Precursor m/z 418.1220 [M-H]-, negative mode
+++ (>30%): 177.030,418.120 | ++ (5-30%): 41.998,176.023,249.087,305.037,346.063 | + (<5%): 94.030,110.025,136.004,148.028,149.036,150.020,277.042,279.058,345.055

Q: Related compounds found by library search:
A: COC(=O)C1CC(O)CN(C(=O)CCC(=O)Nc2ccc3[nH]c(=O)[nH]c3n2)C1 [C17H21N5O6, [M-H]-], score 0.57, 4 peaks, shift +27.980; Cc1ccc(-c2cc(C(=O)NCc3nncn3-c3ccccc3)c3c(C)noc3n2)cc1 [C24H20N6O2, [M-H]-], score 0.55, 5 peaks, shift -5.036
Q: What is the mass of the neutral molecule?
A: 419.1293
Q: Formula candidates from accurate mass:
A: C20H19F2N3O5 (0.0 ppm), C15H20ClF2N7O3 (+2.0 ppm), C15H19F6N3O4 (+3.1 ppm); 98 CHNOPSFCl formulas within 5 ppm
Q: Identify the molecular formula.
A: C20H19F2N3O5
Q: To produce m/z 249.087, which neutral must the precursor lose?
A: C8H5F2NO
Q: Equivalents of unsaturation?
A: 12
Q: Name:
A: Dolutegravir
Q: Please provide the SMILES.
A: CC1CCOC2Cn3cc(C(=O)NCc4ccc(F)cc4F)c(=O)c(O)c3C(=O)N12
Q: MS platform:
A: Orbitrap ID-X, MSn scans merged into one pseudo-MS2
Q: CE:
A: merged NCE 20/40/45/60
